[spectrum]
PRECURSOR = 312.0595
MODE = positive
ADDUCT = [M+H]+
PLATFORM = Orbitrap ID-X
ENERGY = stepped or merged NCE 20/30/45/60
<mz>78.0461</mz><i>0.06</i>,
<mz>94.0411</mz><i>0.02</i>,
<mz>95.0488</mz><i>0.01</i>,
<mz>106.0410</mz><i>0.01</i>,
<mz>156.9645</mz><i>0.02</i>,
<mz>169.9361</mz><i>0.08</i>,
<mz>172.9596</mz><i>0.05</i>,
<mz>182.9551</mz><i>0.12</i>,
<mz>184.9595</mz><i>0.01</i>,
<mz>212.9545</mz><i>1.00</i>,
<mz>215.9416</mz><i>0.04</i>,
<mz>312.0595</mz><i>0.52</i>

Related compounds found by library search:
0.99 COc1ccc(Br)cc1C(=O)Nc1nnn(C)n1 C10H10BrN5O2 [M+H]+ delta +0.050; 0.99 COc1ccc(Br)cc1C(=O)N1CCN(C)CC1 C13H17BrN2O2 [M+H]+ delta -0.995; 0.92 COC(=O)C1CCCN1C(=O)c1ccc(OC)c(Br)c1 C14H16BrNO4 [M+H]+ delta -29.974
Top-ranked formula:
C14H18BrNO2
What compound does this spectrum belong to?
azepan-1-yl(5-bromo-2-methoxyphenyl)methanone
Tentative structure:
COc1ccc(Br)cc1C(=O)N1CCCCCC1
